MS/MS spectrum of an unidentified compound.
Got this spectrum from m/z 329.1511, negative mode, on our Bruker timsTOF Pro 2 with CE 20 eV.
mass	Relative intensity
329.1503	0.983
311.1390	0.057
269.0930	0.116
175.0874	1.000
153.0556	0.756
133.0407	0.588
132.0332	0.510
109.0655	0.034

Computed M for [M-H]-: 329.1511 + 1.0073 = 330.1584
Candidates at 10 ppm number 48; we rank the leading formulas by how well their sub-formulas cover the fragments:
C11H22N8O2S -0.8 ppm, 100%
C18H22N2O4 +1.3 ppm, 100%
C13H23ClN6O2 +3.9 ppm, 100%
Tied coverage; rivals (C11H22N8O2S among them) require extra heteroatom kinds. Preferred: C18H22N2O4, +1.3 ppm, RDBE 9.
Key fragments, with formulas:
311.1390 C18H19N2O3-, loss of water (H2O)
269.0930 C15H13N2O3-, loss of C3H8O
175.0874 C10H11N2O-, loss of C8H10O3
153.0556 C8H9O3-, loss of C10H12N2O
133.0407 C7H5N2O-, loss of C11H16O3
132.0332 C7H4N2O-, loss of C11H17O3
109.0655 C7H9O-, loss of C11H12N2O3
The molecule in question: 1-({[5-cyano-2-(propan-2-yloxy)phenyl]carbamoyl}methyl)cyclopentane-1-carboxylic acid (C18H22N2O4), SMILES CC(C)Oc1ccc(C#N)cc1NC(=O)CC1(C(=O)O)CCCC1.
